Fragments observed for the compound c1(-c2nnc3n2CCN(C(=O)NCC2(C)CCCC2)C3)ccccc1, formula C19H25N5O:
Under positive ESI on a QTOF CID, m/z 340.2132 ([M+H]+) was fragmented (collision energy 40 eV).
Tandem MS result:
• 340.2140 20 = C19H26N5O+
• 244.1203 6 = C12H14N5O+
• 227.0936 8 = C12H11N4O+
• 201.1142 100 = C11H13N4+
• 199.0988 5 = C11H11N4+
• 184.0881 9 = C11H10N3+
• 176.0827 3
• 158.0721 75 = C9H8N3+
• 146.0722 3 = C8H8N3+
• 104.0504 19 = C7H6N+
Ion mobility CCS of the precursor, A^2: 188.3
